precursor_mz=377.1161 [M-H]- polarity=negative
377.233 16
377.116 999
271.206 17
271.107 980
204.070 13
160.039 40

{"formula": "C16H21F3N2O3S", "fragments": "271.107 C13H14F3N2O-; 160.039 C7H5F3N-", "rdbe": "6", "smiles": "FC(F)(F)c1cccc(NC(=O)C2CCCN(S(=O)(=O)CCC)C2)c1", "instrument": "Bruker timsTOF Pro 2", "collision_energy": "20 eV", "ccs": "178.9"}
